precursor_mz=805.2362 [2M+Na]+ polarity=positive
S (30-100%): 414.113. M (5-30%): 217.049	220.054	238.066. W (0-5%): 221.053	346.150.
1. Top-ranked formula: C20H19F2NO5
2. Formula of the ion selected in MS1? C40H38F4N2NaO10+
3. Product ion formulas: 220.054 C10H9F2NNaO+, 217.049 C12H9O4+
4. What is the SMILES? O=C(O)CCN(Cc1cccc(F)c1F)C(=O)Cc1ccc2c(c1)OCCO2
5. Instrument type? Bruker timsTOF Pro 2
6. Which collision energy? 60 eV
7. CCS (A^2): 263.3
